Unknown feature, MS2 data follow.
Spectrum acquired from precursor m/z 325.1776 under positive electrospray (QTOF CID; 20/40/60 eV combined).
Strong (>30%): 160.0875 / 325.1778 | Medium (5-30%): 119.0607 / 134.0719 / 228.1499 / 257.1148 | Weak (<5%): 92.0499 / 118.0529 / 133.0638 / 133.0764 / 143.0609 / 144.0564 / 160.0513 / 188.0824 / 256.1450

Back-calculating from [M+H]+, 325.1776 - 1.0073 yields a neutral mass of 324.1703 Da.
Even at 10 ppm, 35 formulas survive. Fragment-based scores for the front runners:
C17H20N6O +1.4 ppm, 100%
C14H21FN6O2 -2.1 ppm, 88%
C15H25N4O2P -3.7 ppm, 87%
C14H24N6OS -9.0 ppm, 87%
Selected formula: C17H20N6O (error +1.4 ppm, RDBE 11).
Major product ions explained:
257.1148 C12H13N6O+, loss of C5H8
228.1499 C14H18N3+, loss of C3H3N3O
188.0824 C10H10N3O+, loss of C7H11N3
160.0875 C9H10N3+, loss of C8H11N3O
134.0719 C7H8N3+, loss of C10H13N3O
119.0607 C7H7N2+, loss of C10H14N4O
Substructure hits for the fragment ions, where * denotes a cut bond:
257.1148 *n1c(NC(=O)C(C)n2cncn2)nc2ccccc21
188.0824 *C(C)C(=O)Nc1nc2ccccc2n1*
134.0719 *Nc1nc2ccccc2n1*
119.0607 *c1nc2ccccc2n1*
The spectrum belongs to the C17H20N6O compound CC(C(=O)Nc1nc2ccccc2n1C1CCCC1)n1cncn1.
Without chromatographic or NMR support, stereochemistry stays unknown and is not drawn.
